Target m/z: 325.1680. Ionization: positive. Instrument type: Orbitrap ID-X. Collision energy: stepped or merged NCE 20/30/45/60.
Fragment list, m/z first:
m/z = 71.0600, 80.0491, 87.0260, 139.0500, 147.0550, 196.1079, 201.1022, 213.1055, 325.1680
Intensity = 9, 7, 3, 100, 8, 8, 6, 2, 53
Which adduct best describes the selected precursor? [M+H]+. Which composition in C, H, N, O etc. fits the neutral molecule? C15H24N4O2S. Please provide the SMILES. O(C)c1nn(C)cc1C(=O)N1CCCN(C2CCSC2)CC1.
